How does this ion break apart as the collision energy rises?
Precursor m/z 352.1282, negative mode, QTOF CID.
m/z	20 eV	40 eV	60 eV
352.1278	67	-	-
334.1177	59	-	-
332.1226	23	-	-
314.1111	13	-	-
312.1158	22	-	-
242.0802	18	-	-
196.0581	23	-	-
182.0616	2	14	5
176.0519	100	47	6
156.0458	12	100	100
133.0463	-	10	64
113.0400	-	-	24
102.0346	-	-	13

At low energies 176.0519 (C10H7FNO-) dominates the spectrum; 156.0458 (C10H6NO-) does so at high energies.
ADDUCT: [M-H]-
FRAGMENTS: 334.1177 C17H15F3N3O-; 332.1226 C17H16F2N3O2-; 314.1111 C17H14F2N3O-; 312.1158 C17H15FN3O2-; 242.0802 C12H11F3NO-; 196.0581 C10H8F2NO-; 182.0616 C12H8NO-; 176.0519 C10H7FNO-
FORMULA: C17H18F3N3O2
SMILES: C1C(O)C(n2cccn2)C1NC(=O)c1ccccc1CCC(F)(F)F
